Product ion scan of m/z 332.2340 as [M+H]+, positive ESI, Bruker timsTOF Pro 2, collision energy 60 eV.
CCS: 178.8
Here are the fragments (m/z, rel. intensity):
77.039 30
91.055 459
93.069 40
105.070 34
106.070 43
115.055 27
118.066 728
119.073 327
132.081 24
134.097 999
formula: C19H29N3O2
groups: amide; tertiary amine; aniline nitrogen; benzene ring; piperidine; morpholine
smiles: CN(C)c1ccccc1CN1CCCCC1C(=O)N1CCOCC1
